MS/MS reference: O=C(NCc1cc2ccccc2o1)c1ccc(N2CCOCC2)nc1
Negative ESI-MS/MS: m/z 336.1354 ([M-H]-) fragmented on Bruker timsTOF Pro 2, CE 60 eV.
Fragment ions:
230.093;8, 201.082;3, 184.052;19, 172.052;9 C9H6N3O-, 170.037;3, 163.088;23 C9H11N2O-, 148.053;4 C7H6N3O-, 144.045;8 C9H6NO-, 129.035;3 C9H5O-, 117.035;100 C8H5O-, 105.046;3 C6H5N2-, 76.020;10 C5H2N-
